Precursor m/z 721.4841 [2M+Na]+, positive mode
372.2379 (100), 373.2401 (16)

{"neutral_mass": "349.2478", "formula": "C18H31N5O2", "instrument": "Bruker timsTOF Pro 2", "collision_energy": "stepped 20/40/60 eV", "ccs": "272.2"}
